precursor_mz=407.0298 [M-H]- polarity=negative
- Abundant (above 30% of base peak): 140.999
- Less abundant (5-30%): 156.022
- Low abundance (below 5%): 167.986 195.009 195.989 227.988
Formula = C18H17ClN2O3S2
Smiles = COc1ccc(NC(=O)C(C)SCc2csc(-c3ccco3)n2)cc1Cl
Instrument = Bruker timsTOF Pro 2
Collision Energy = 40 eV
Ccs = 198.1
